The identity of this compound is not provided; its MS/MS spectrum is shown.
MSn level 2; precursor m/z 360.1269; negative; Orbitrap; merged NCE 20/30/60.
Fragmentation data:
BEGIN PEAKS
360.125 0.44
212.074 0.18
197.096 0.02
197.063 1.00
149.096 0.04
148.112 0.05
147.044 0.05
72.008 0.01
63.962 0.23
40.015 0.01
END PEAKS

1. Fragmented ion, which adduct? [M-H]-
2. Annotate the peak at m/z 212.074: C10H14NO2S-
3. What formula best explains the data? C19H23NO4S
4. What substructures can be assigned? carboxylic acid, sulfonamide, benzene ring
5. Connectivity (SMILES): CC(C)(C)c1ccc(S(=O)(=O)NC(Cc2ccccc2)C(=O)O)cc1
